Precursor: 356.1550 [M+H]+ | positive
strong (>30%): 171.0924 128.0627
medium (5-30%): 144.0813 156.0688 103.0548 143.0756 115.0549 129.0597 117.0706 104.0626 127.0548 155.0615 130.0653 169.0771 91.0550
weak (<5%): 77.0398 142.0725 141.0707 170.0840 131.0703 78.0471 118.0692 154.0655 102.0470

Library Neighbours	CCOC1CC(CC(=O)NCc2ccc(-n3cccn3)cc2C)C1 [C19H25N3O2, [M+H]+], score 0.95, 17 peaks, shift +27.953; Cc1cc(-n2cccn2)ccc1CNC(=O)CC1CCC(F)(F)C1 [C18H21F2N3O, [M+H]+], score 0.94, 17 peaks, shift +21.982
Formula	C18H21N5OS
Fragments	171.0924 C11H11N2+, 156.0688 C10H8N2+, 103.0548 C8H7+
Rdbe	11
Smiles	Cc1cc(-n2cccn2)ccc1CNc1nc(C2CCOCC2)ns1
Instrument	Bruker timsTOF Pro 2
Collision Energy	60 eV
Ccs	175.7
